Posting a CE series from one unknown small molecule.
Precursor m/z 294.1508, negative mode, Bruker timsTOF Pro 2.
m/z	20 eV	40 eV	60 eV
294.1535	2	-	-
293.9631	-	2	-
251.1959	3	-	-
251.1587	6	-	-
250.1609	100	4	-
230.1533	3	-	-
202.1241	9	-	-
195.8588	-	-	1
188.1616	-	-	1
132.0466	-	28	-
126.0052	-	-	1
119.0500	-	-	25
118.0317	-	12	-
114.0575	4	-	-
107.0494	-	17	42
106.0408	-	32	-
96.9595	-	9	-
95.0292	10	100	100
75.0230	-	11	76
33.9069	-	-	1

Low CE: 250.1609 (C15H21FNO-) most intense. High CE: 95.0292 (C6H4F-) most intense.
What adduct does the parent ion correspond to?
[M-H]-
Which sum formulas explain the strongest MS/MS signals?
250.1609 C15H21FNO-; 119.0500 C8H7O-; 107.0494 C7H7O-; 106.0408 C7H6O-; 95.0292 C6H4F-; 75.0230 C6H3-
Best-fit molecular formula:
C16H22FNO3
In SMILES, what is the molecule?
c1(C(C(=O)O)N2CCC(CO)(CCC)C2)ccccc1F
